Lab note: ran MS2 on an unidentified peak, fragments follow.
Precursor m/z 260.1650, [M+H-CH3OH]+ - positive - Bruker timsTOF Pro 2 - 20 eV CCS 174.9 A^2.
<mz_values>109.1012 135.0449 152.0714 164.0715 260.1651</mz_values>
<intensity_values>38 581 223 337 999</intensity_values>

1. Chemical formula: C17H25NO3
2. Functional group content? amide; methoxy; furan
3. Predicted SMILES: COC1CCC(C)(CNC(=O)c2occ3c2CCC3)CC1
